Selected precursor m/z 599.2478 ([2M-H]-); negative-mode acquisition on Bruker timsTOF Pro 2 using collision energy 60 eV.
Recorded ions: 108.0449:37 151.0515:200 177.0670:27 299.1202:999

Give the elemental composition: C17H17FN2O2
Proposed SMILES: Cc1cc(=O)c(C(=O)NC2CCCc3cc(F)ccc32)c[nH]1
